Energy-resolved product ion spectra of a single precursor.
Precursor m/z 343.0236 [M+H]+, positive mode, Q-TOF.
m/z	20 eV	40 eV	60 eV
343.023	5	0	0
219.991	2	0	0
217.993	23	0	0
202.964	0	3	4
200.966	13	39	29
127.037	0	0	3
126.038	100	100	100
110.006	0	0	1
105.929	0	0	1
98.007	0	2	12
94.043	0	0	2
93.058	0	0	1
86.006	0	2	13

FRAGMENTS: 217.993 C6H9BrN3O+, 200.966 C6H6BrN2O+, 126.038 C6H8NS+, 86.006 C3H4NS+
FORMULA: C12H15BrN4OS
NAME: 4-bromo-3-ethyl-N-[2-(1,3-thiazol-2-yl)propan-2-yl]-1H-pyrazole-5-carboxamide
SMILES: n1ccsc1C(C)(C)NC(=O)c1[nH]nc(CC)c1Br
